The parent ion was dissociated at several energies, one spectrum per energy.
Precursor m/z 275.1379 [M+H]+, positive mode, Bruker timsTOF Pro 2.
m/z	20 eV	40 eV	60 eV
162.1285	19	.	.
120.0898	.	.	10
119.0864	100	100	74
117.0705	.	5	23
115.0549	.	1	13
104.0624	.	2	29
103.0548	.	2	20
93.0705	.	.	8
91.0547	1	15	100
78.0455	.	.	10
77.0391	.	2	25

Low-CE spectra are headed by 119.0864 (C9H11+); high-CE spectra are headed by 91.0547 (C7H7+).
Question: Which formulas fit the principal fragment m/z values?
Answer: 162.1285 C11H16N+; 119.0864 C9H11+; 117.0705 C9H9+; 115.0549 C9H7+; 104.0624 C8H8+; 103.0548 C8H7+; 91.0547 C7H7+; 77.0391 C6H5+
Question: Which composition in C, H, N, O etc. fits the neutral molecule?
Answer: C15H18N2O3
Question: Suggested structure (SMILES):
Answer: Cc1ccc(C)c(CN(C)Cc2nc(C(=O)O)co2)c1
Question: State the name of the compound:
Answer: 2-({[(2,5-dimethylphenyl)methyl](methyl)amino}methyl)-1,3-oxazole-4-carboxylic acid
